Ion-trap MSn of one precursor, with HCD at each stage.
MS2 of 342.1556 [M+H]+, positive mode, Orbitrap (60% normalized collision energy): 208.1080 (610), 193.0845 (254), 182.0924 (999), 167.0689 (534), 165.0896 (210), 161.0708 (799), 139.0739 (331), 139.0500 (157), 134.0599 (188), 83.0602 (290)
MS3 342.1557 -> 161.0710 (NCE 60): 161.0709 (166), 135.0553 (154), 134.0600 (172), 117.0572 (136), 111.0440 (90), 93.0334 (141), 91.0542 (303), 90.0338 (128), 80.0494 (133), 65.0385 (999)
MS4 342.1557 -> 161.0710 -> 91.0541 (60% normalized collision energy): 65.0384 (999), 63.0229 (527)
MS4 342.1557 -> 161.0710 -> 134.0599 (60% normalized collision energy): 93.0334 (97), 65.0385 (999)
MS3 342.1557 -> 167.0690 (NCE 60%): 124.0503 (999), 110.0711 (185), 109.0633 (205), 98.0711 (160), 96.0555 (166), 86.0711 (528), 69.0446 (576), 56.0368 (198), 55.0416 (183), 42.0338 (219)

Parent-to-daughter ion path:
C17H20N5O3+ -(C8H11N3O2)-> C9H9N2O+ -(CHN)-> C8H8NO+
C17H20N5O3+ -(C10H11N2O)-> C7H9N3O2+
- Neutral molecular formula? C17H19N5O3
- Translate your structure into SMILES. COc1cc(OC)nc(N2CCN(c3nc4ccccc4o3)CC2)n1
